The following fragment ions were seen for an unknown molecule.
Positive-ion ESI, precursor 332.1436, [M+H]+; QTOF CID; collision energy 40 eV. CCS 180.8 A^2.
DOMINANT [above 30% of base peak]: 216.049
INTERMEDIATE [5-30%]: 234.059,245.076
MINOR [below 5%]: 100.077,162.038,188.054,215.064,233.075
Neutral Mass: 331.1354
Precursor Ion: C17H22N3O2S+
Fragments: 245.076 C13H13N2OS+; 233.075 C12H13N2OS+; 216.049 C12H10NOS+
Formula: C17H21N3O2S
Rdbe: 9
Groups: amide, benzene ring, thiazole
Smiles: CN(C)C(=O)CCNC(=O)c1csc(CCc2ccccc2)n1
